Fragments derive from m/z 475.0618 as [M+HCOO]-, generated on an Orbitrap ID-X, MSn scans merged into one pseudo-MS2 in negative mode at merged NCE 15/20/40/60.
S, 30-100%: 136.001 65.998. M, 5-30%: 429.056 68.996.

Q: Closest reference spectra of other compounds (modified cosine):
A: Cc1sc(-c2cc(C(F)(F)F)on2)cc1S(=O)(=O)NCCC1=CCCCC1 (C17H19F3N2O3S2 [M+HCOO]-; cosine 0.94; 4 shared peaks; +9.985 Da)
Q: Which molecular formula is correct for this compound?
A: C18H17F3N2O3S2
Q: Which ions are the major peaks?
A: 429.056 C18H16F3N2O3S2-, 136.001 C4HF3NO-, 65.998 C3NO-
Q: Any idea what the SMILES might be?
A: s1c(-c2cc(C(F)(F)F)on2)cc(S(=O)(=O)NCC(C)c2ccccc2)c1C
